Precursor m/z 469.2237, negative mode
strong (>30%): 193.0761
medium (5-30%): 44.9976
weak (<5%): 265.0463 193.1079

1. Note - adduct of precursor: [M+HCOO]-
2. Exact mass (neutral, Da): 424.2263
3. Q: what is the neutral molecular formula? C27H28N4O
4. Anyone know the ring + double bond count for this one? 16
5. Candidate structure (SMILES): O=C(NCc1ccccc1)C(C1CCNCC1)n1c(-c2ccccc2)nc2ccccc21
6. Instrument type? Orbitrap ID-X
7. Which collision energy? NCE 60%
